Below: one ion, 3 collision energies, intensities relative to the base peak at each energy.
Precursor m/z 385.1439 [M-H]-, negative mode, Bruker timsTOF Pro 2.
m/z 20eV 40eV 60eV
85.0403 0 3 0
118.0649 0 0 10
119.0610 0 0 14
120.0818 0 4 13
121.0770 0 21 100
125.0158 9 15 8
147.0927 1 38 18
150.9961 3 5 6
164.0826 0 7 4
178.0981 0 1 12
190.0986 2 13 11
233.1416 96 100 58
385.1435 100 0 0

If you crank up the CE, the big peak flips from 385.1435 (C20H22ClN4O2-) to 121.0770 (C7H9N2-).
FORMULA	C20H23ClN4O2
SMILES	O=C(Cc1ccc(Cl)cc1)N1CCN(C(=O)c2[nH]nc3c2CCCC3)CC1
NAME	2-(4-chlorophenyl)-1-[4-(4,5,6,7-tetrahydro-2H-indazole-3-carbonyl)piperazin-1-yl]ethan-1-one
